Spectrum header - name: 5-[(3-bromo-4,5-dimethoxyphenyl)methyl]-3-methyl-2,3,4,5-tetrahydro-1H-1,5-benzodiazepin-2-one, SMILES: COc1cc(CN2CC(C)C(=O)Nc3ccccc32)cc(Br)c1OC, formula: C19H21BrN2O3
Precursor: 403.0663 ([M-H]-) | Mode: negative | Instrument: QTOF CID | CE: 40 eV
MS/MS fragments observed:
78.9182 | 0.474 = Br- / 117.0454 | 0.818 = C7H5N2- / 132.0325 | 1.000 = C7H4N2O- / 173.0728 | 0.349 = C10H9N2O- / 174.0812 | 0.523 = C10H10N2O- / 280.9670 | 0.041 / 403.0701 | 0.089 = C19H20BrN2O3-
Ion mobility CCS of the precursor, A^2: 187.4
